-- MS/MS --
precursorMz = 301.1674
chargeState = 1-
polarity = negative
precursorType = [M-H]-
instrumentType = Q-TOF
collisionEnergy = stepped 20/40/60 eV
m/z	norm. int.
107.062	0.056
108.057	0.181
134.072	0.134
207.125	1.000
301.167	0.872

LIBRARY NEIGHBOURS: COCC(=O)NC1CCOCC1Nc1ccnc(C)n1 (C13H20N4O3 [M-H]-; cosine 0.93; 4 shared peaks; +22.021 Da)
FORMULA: C16H22N4O2
SMILES: Cc1nccc(NC2COCCC2NC(=O)C2CC=CC2)n1
